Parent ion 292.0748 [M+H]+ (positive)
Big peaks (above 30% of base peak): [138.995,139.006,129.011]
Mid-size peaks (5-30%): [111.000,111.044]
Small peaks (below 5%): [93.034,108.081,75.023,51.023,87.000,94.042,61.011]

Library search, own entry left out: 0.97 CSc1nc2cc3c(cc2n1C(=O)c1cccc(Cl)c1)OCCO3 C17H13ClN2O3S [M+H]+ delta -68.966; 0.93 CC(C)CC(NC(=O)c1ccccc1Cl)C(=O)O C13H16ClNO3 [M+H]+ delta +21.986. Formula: C15H14ClNO3. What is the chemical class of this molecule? Organooxygen compounds / Carbonyl compounds. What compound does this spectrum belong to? zomepirac. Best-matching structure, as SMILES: Cc1cc(CC(=O)O)n(C)c1C(=O)c1ccc(Cl)cc1. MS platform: Orbitrap ID-X. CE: 60% (normalized).
